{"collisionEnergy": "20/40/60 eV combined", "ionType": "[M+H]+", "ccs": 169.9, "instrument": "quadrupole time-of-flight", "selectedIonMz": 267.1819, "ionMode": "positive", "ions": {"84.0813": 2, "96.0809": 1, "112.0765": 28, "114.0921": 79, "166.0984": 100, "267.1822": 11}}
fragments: 166.0984 C8H12N3O+, 114.0921 C6H12NO+, 112.0765 C6H10NO+
formula: C13H22N4O2
smiles: OC1CCN(Cc2nnc(N3CCCCC3)o2)CC1
